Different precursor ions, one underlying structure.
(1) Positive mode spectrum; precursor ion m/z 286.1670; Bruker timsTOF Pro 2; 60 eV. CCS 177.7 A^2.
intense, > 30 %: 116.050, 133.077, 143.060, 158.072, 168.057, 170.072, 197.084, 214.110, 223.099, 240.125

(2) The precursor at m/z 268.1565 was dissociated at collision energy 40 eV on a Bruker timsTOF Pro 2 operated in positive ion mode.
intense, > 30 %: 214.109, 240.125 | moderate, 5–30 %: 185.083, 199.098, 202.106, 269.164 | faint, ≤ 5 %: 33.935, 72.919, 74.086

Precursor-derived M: 285.1597 from 286.1670 as [M+H]+; 285.1598 from 268.1565 as [M+H-H2O]+.
1. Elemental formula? C15H19N5O
2. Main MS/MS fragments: from the [M+H-H2O]+ precursor, 240.125 C13H14N5+, 214.109 C11H12N5+, 199.098 C11H11N4+, 185.083 C10H9N4+
3. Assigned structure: C1CCN(c2ncc(-c3cnc(N)cc3C)cn2)CC1O
4. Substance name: 1-[5-(6-amino-4-methylpyridin-3-yl)pyrimidin-2-yl]piperidin-3-ol
